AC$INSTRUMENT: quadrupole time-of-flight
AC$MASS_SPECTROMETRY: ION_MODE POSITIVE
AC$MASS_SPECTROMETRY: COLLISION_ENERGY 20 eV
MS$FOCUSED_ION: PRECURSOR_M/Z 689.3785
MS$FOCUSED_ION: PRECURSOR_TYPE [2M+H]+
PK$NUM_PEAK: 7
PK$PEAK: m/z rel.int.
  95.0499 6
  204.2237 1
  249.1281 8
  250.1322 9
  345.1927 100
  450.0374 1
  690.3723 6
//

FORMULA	C18H24N4O3
FRAGMENTS	345.1927 C18H25N4O3+; 95.0499 C6H7O+
GROUPS	amide, lactam, furan, pyrazole
SMILES	Cc1ccoc1CN(C)C(=O)C1CC(=O)N(C)C1c1cnn(C)c1C
